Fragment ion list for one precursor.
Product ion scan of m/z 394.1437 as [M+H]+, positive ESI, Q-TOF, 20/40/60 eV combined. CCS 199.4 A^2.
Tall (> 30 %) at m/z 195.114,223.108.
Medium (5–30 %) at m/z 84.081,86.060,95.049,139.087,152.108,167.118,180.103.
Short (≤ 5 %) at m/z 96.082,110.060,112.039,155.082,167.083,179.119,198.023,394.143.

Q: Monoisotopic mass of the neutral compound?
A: 393.1358
Q: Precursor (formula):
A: C18H24N3O5S+
Q: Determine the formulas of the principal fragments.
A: 223.108 C11H15N2O3+, 195.114 C10H15N2O2+, 167.118 C9H15N2O+, 139.087 C7H11N2O+, 86.060 C4H8NO+
Q: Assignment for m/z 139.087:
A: C7H11N2O+
Q: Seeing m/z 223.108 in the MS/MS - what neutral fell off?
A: C7H9NO2S
Q: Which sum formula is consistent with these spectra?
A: C18H23N3O5S
Q: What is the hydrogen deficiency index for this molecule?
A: 9
Q: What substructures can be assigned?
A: amide; imide; sulfone; urea; benzene ring
Q: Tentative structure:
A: C1CCCC12NC(=O)N(CCCC(=O)Nc1cccc(S(C)(=O)=O)c1)C2=O
